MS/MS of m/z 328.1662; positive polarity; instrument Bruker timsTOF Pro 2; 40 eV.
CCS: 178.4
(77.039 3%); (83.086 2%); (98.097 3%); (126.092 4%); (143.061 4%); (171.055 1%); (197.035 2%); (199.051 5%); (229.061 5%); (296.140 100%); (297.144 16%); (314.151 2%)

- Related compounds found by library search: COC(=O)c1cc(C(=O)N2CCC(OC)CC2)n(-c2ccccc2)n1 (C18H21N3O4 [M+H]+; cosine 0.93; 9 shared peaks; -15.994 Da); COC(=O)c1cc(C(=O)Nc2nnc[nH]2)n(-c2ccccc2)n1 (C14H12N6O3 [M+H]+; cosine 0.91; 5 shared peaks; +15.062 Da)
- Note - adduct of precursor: [M+H]+
- Neutral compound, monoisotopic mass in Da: 327.1583
- Candidate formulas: C18H21N3O3 (+1.9 ppm), C15H28ClF2NS (-3.0 ppm), C17H26ClNO3 (-3.7 ppm), C16H18FN7 (-5.6 ppm), C13H30ClN3S2 (+6.0 ppm); 36 CHNOPSFCl formulas within 10 ppm
- What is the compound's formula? C18H21N3O3
- Major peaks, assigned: 296.140 C17H18N3O2+; 229.061 C12H9N2O3+; 199.051 C11H7N2O2+; 143.061 C9H7N2+; 126.092 C7H12NO+
- Losses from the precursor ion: CH4O (methanol) to 296.140
- Peaks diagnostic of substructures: 77.039 = phenyl
- Structural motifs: ester; amide; methoxy; benzene ring; piperidine; pyrazole
- Best-matching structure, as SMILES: COC(=O)c1cc(C(=O)N2CCCC(C)C2)n(-c2ccccc2)n1
- Best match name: methyl 5-(3-methylpiperidine-1-carbonyl)-1-phenyl-1H-pyrazole-3-carboxylate
